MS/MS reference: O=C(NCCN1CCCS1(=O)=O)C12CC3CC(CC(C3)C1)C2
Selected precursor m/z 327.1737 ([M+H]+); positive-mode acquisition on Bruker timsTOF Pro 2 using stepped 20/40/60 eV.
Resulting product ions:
77.039  2; 79.054  5 (C6H7+); 93.070  7 (C7H9+); 107.086  6 (C8H11+); 135.117  100 (C10H15+); 206.154  7 (C13H20NO+); 299.178  3 (C15H27N2O2S+); 327.174  40 (C16H27N2O3S+)
